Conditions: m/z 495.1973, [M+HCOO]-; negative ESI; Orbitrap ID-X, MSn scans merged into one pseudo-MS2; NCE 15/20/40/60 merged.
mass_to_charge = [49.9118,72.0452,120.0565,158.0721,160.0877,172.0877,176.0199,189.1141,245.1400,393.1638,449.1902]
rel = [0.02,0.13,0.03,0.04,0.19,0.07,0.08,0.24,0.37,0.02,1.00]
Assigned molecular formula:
C21H25F3N6O2
What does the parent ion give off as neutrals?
CH2O2 (formic acid from the adduct) to 449.1902
Please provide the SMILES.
CCC(=O)N1CCC(Nc2ncnc3c2CN(c2cnc(OC)c(C(F)(F)F)c2)CC3)C1
Compound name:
Leniolisib
